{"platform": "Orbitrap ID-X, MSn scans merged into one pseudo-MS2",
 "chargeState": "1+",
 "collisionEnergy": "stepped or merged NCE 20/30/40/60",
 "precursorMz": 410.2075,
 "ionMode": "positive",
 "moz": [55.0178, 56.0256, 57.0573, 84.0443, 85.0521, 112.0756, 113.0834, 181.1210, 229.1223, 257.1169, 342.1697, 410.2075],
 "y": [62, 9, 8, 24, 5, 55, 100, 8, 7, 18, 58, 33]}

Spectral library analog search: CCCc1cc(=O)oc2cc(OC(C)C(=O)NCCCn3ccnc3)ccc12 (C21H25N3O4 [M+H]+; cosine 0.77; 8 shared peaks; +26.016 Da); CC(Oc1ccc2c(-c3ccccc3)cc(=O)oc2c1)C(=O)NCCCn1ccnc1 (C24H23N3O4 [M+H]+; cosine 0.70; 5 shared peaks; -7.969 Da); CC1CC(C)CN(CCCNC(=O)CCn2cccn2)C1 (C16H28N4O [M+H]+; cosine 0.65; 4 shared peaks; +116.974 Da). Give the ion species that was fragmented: [M+H]+. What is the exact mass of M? 409.2002. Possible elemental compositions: C13H31ClF3N7S (0.0 ppm), C23H27N3O4 (+0.2 ppm), C18H27F4N3O3 (+3.3 ppm), C17H36N3O2PS2 (+3.8 ppm); 46 CHNOPSFCl formulas within 5 ppm. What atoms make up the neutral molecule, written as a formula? C23H27N3O4. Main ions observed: 342.1697 C20H24NO4+, 113.0834 C6H11NO+, 112.0756 C6H10NO+, 84.0443 C4H6NO+, 55.0178 C3H3O+. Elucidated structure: Cc1c(OC(C)C(=O)NCCCn2ccnc2)ccc2c3c(c(=O)oc12)CCCC3.
